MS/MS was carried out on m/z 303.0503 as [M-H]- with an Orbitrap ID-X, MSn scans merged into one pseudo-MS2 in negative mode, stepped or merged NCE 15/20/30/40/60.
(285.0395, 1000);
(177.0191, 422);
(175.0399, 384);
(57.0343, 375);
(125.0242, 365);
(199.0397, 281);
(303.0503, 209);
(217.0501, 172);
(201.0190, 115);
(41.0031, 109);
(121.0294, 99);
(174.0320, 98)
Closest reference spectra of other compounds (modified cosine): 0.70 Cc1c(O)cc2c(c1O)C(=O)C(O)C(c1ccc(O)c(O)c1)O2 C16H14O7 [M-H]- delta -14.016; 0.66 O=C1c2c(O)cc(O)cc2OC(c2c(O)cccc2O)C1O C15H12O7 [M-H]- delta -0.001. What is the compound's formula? C15H12O7. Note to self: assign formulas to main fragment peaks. 285.0395 C15H9O6-, 177.0191 C9H5O4-, 125.0242 C6H5O3-.
